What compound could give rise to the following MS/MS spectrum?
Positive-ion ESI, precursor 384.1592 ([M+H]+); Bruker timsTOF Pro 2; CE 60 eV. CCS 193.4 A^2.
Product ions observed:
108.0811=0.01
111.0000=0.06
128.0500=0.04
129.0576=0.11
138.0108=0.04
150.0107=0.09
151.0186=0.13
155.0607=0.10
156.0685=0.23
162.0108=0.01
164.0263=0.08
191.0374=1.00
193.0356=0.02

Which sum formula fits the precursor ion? C20H23ClN5O+. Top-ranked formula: C20H22ClN5O. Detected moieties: tertiary amine; benzene ring; pyrrolidine; pyrazole; aryl chloride. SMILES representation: CCc1nnc(C23CCC2CCN3Cc2ccn(-c3ccc(Cl)cc3)n2)o1.
